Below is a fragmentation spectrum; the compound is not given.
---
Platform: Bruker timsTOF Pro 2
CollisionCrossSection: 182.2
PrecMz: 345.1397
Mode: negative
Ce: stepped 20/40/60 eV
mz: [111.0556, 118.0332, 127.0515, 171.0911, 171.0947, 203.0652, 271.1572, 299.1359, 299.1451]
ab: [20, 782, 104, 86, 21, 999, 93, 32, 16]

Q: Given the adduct [M-H]-, what is the neutral mass? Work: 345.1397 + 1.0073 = 346.1470 Da.
Formula: C17H22N4O2S, +1.8 ppm, RDBE 9 (one of 69 candidates at 10 ppm).
The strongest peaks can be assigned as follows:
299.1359 C16H19N4S-, loss of CH2O2
203.0652 C11H11N2S-, loss of C6H10N2O2
127.0515 C5H7N2O2-, loss of C12H14N2S
Possible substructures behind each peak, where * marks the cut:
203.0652 *Sc1nccn1-c1ccc(C)cc1C
127.0515 *C(=O)NCC(=O)NCC
Assigned: 2-(2-{[1-(2,4-dimethylphenyl)-1H-imidazol-2-yl]sulfanyl}acetamido)-N-ethylacetamide / C17H22N4O2S / Cc1cc(C)ccc1-n1ccnc1SCC(=O)NCC(=O)NCC
